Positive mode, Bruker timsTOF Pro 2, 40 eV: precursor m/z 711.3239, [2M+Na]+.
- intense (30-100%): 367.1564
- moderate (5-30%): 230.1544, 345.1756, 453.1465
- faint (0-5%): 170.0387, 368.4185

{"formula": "C18H24N4OS", "fragments": "367.1564 C18H24N4NaOS+, 230.1544 C15H20NO+", "smiles": "n1nc(C)[nH]c1SCCC(=O)N1CCCC1c1cc(C)cc(C)c1"}
